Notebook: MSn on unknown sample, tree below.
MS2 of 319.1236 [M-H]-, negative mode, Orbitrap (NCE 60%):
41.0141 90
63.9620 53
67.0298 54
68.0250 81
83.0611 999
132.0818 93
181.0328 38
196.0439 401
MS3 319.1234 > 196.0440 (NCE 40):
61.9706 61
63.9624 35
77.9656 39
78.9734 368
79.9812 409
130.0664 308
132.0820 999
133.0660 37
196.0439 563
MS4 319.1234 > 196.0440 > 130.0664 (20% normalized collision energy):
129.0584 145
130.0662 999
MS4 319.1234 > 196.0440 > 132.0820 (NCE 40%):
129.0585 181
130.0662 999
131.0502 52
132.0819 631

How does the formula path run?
C15H19N4O2S- -(C6H9N3)-> C9H10NO2S-
Question: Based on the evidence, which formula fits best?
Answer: C15H20N4O2S
Question: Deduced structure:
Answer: CC(C)n1ncnc1CNS(=O)(=O)c1ccc2c(c1)CCC2
